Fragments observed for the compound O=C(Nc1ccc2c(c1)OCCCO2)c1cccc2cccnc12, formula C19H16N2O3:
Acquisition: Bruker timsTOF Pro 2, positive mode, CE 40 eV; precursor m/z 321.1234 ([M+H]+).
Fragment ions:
m/z 303.113(142);156.045(1000);128.050(290);121.065(21).
CCS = 178.9
